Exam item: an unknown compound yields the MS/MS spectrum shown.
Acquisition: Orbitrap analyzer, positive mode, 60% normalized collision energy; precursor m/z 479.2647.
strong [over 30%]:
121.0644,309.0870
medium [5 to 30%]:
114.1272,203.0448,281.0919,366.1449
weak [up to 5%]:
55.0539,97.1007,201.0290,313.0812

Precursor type [M+H]+; M(neutral) = 479.2647 - 1.0073 = 478.2574 Da.
78 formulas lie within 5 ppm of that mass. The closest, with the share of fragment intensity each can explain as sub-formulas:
C25H36F2N4OS -0.8 ppm, 99%
C27H34N4O4 -1.2 ppm, 99%
C18H36FN8O4P -1.4 ppm, 92%
C19H36ClFN8O3 -1.8 ppm, 92%
C20H39F4N2O4P -2.0 ppm, 61%
Rather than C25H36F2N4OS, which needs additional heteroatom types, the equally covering C27H34N4O4 is selected (-1.2 ppm, RDBE 13).
Fragment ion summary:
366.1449 C20H20N3O4+, loss of C7H15N
309.0870 C17H13N2O4+, loss of C10H22N2
281.0919 C16H13N2O3+, loss of C11H22N2O
203.0448 C10H7N2O3+, loss of C17H28N2O
201.0290 C10H5N2O3+, loss of C17H30N2O
121.0644 C8H9O+, loss of C19H26N4O3; methoxybenzyl
114.1272 C7H16N+, loss of C20H19N3O4
Likely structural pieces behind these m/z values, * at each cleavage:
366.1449 *CCCNC(=O)c1ccc2c(=O)n(Cc3ccc(OC)cc3)c(=O)[nH]c2c1
309.0870 *C(=O)c1ccc2c(=O)n(Cc3ccc(OC)cc3)c(=O)[nH]c2c1
281.0919 *c1ccc2c(=O)n(Cc3ccc(OC)cc3)c(=O)[nH]c2c1
203.0448 *Cn1c(=O)[nH]c2cc(C(*)=O)ccc2c1=O
All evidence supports C27H34N4O4 with the connectivity CCC1CCCCN1CCCNC(=O)c1ccc2c(=O)n(Cc3ccc(OC)cc3)c(=O)[nH]c2c1.
